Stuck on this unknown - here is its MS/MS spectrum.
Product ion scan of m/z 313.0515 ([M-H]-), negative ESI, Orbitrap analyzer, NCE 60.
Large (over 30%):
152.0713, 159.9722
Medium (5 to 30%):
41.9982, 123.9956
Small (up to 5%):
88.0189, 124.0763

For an [M-H]- ion, the uncharged species has mass 313.0515 + 1.0073 = 314.0588 Da.
Of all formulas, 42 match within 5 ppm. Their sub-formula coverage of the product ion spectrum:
C13H16ClN2O3P +0.2 ppm, 100%
C14H16Cl2N2O2 -0.3 ppm, 100%
C8H13F2N4O5P -1.2 ppm, 100%
Result: C14H16Cl2N2O2 (-0.3 ppm, RDBE 7). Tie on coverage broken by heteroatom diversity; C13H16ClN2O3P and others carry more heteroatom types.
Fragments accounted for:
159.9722 C6H4Cl2N-, loss of C8H11NO2
152.0713 C8H10NO2-, loss of C6H5Cl2N
124.0763 C7H10NO-, loss of C7H5Cl2NO
123.9956 C6H3ClN-, loss of C8H12ClNO2
88.0189 C6H2N-, loss of C8H13Cl2NO2
41.9982 CNO-, loss of C13H15Cl2NO; cyanate
Record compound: Lu AF21934 [C14H16Cl2N2O2] NC(=O)C1CCCCC1C(=O)Nc1ccc(Cl)c(Cl)c1
